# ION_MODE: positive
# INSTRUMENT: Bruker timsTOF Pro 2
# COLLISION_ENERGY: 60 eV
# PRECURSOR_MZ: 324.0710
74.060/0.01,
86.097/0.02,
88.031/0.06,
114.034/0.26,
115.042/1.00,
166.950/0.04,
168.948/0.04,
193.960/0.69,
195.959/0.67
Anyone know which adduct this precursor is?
[M+H]+
Elemental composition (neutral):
C14H18BrN3O
Identify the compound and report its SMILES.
C(#N)c1ccc(CNC(C)(C)C(=O)N(C)C)c(Br)c1
Title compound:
2-{[(2-bromo-4-cyanophenyl)methyl]amino}-N,N,2-trimethylpropanamide
